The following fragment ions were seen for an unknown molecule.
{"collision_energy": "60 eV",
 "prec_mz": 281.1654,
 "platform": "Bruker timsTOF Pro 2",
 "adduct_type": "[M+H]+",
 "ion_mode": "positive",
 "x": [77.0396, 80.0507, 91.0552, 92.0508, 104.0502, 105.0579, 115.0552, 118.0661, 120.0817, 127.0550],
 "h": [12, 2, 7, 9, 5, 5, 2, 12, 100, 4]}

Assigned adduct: [M+H]+. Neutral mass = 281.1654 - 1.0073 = 280.1581 Da.
14 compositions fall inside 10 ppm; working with C18H20N2O (+2.0 ppm; RDBE 10).
My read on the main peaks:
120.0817 C8H10N+, loss of C10H11NO
118.0661 C8H8N+, loss of C10H13NO
105.0579 C7H7N+, loss of C11H14NO
104.0502 C7H6N+, loss of C11H15NO
92.0508 C6H6N+, loss of C12H15NO
91.0552 C7H7+, loss of C11H14N2O; benzyl/tropylium
77.0396 C6H5+, loss of C12H16N2O; phenyl
Cleavage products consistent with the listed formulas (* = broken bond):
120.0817 *CCc1ccncc1C
118.0661 *CCc1ccncc1C
105.0579 *Cc1ccncc1C
104.0502 *Cc1ccncc1C
All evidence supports C18H20N2O with the connectivity Cc1cnccc1CCNC(=O)C1CC1c1ccccc1.
Positional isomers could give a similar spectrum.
